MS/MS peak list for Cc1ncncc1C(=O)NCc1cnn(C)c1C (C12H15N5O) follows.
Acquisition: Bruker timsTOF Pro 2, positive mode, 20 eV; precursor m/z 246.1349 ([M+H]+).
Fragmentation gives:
(97.0765, 12)
(109.0764, 100)
(121.0401, 7)
(124.0872, 3)
(138.0667, 4)
(150.0666, 14)
(246.1352, 31)
Collision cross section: 163.3
